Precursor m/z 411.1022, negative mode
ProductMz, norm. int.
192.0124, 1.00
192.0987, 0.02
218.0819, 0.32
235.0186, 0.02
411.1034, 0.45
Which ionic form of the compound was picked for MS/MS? [M-H]-
Q: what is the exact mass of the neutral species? 412.1093
Which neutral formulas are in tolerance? C21H20N2O5S (+0.4 ppm), C10H26ClN4O9P (-7.6 ppm), C11H23F3N4O5S2 (+8.0 ppm); 230 CHNOPSFCl formulas within 10 ppm
Neutral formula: C21H20N2O5S
Contained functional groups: carboxylic acid, amide, benzene ring, furan, thiophene
Structure, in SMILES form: Cc1ccc(CC(CNC(=O)c2ccc(NC(=O)c3ccco3)s2)C(=O)O)cc1
Which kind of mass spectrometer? Bruker timsTOF Pro 2
CE: 20 eV
CCS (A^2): 196.3
